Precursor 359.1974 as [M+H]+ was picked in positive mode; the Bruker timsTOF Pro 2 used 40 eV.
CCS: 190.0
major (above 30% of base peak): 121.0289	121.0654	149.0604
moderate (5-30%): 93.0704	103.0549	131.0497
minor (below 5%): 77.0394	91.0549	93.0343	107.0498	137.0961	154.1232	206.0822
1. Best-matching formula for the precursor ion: C20H27N2O4+
2. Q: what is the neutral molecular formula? C20H26N2O4
3. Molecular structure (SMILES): CCOc1ccccc1C(=O)NCC(=O)NC1C2CCOC2C12CCC2
4. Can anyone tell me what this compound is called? 2-[(2-ethoxyphenyl)formamido]-N-{4-oxaspiro[bicyclo[3.2.0]heptane-6,1'-cyclobutan]-7-yl}acetamide
